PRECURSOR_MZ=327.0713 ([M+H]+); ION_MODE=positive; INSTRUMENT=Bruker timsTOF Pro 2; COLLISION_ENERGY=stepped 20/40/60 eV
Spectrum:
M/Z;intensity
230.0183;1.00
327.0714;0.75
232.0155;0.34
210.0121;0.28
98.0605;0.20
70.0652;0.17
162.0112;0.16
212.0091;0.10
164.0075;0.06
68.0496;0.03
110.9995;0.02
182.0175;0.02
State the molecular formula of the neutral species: C15H13ClF2N2O2
Functional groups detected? amide, benzene ring, pyridine, aryl chloride
Output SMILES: O=C(COc1cc(C(F)F)nc2ccc(Cl)cc12)NC1CC1
